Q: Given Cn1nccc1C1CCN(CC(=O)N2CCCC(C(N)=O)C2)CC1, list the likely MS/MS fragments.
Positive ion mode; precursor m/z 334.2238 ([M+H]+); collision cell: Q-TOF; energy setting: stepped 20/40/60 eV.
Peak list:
LESS ABUNDANT: m/z 107.0606,135.0920,163.1239,193.1346,332.2083
ABUNDANT: m/z 123.0559,178.1345,334.2240
CCS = 185.4
